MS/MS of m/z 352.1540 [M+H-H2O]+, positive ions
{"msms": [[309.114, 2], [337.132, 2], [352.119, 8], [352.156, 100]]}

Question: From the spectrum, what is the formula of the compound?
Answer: C21H23NO5
Question: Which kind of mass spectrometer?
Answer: Orbitrap ID-X
Question: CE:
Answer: NCE 20
